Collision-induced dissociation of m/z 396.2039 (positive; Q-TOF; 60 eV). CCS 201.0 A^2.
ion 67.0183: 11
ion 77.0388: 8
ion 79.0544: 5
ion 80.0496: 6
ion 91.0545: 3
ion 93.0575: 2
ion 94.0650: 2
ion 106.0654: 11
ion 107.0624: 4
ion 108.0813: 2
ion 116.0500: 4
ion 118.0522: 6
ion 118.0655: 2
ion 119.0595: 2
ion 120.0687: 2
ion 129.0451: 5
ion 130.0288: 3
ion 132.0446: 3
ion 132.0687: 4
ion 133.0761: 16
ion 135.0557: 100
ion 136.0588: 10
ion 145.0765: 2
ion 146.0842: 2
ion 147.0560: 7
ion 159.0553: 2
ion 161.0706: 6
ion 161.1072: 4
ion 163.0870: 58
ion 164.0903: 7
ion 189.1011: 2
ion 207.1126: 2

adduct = [M+H]+
candidate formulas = C16H28F3N5OS (-0.1 ppm), C21H25N5O3 (+2.2 ppm), C13H26F5N5O3 (+2.6 ppm), C19H22FN9 (-4.0 ppm), C18H31F2NO4S (+6.2 ppm); 62 CHNOPSFCl formulas within 10 ppm
formula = C21H25N5O3
fragments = 163.0870 C9H11N2O+; 135.0557 C7H7N2O+; 133.0761 C8H9N2+
rdbe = 12
smiles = c1ccc2nc(CN(C)C(=O)c3c4c(nn3CC)C(C)OC(C)C4)[nH]c(=O)c2c1
